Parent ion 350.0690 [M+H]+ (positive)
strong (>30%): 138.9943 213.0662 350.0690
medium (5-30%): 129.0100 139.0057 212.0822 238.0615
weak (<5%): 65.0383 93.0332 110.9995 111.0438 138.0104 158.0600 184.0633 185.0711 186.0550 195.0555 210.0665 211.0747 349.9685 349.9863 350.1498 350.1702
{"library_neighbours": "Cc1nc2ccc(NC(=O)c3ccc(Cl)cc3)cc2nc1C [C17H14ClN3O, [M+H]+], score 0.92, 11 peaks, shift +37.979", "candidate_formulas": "C19H12ClN3O2 (-0.2 ppm), C13H17Cl2F4NO (-1.7 ppm), C9H9F6N5O3 (+2.2 ppm), C13H12F4N3O2P (+4.0 ppm), C17H11N5O2S (-4.6 ppm); 49 CHNOPSFCl formulas within 5 ppm", "formula": "C19H12ClN3O2", "fragments": "238.0615 C13H8N3O2+; 212.0822 C12H10N3O+; 138.9943 C7H4ClO+", "groups": "amide; benzene ring; pyridine; aryl chloride", "smiles": "O=C(Nc1cncc(-c2nc3ccccc3o2)c1)c1cccc(Cl)c1", "instrument": "Orbitrap ID-X", "collision_energy": "merged NCE 20/60"}
